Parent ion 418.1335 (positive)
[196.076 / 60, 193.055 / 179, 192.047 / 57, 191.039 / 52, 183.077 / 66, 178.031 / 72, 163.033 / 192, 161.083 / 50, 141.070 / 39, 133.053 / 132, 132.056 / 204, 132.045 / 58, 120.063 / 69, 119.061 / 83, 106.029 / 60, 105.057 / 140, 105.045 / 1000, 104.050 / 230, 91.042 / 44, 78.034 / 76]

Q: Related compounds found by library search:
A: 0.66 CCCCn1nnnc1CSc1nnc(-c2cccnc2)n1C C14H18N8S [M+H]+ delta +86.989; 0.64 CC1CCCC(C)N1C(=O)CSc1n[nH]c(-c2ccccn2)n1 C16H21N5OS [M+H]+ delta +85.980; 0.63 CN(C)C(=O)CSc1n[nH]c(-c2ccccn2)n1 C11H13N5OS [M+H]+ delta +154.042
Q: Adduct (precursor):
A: [M+H]+
Q: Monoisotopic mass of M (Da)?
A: 417.1259
Q: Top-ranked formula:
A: C22H19N5O2S
Q: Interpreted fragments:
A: 193.055 C8H9N4S+; 106.029 C6H4NO+; 105.057 C7H7N+; 104.050 C7H6N+; 78.034 C5H4N+
Q: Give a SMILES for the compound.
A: Cn1c(SCC(=O)Nc2ccc(Oc3ccccc3)cc2)nnc1-c1ccncc1
Q: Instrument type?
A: Bruker timsTOF Pro 2
Q: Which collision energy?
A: 60 eV
Q: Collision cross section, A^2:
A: 212.3
